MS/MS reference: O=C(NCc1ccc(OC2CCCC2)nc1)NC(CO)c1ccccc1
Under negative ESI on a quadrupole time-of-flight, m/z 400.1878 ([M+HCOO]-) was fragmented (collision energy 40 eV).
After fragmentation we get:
above 30% of base peak | 118.0664 [C8H8N-], 162.0921 [C10H12NO-], 324.1714 [C19H22N3O2-]
5-30% | 77.0388 [C6H5-], 104.0499 [C7H6N-], 217.0978 [C12H13N2O2-], 325.1799
below 5% | 189.1024 [C11H13N2O-]
Ion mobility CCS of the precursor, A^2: 209.1
